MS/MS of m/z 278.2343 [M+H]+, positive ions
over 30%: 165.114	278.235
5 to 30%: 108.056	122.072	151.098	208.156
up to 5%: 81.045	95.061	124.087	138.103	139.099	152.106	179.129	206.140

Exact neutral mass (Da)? 277.2266. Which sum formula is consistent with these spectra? C15H27N5. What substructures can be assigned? tertiary amine; piperazine; pyrimidine. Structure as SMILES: CCC(C)(C)N1CCN(c2ccnc(N(C)C)n2)CC1. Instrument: Bruker timsTOF Pro 2. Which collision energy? stepped 20/40/60 eV. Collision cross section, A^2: 173.3.
